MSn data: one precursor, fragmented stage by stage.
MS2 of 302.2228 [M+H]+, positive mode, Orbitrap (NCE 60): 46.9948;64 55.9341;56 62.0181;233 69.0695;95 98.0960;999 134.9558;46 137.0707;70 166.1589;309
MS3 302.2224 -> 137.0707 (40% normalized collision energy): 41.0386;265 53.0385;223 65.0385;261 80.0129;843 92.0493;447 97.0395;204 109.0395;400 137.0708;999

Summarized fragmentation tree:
C18H28N3O+ -(C11H19N)-> C7H9N2O+
formula: C18H27N3O
smiles: O=c1ccc(C2CC2)nn1CC1CCN(C2CCCC2)CC1
